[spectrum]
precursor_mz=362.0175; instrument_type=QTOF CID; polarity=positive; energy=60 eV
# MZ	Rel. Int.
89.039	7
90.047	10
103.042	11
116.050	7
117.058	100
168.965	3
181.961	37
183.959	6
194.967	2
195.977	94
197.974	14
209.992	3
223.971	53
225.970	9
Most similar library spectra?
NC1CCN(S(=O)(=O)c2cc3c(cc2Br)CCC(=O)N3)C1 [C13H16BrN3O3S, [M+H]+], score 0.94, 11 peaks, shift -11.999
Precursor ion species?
[M+H]+
What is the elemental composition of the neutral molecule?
C12H16BrN3O3S
Peak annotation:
223.971 C9H7BrNO+; 195.977 C8H7BrN+; 181.961 C7H5BrN+; 117.058 C8H7N+; 116.050 C8H6N+
Annotated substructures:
lactam; primary amine; sulfonamide; benzene ring; aryl bromide
Propose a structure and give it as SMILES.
NCCCNS(=O)(=O)c1cc2c(cc1Br)CCC(=O)N2
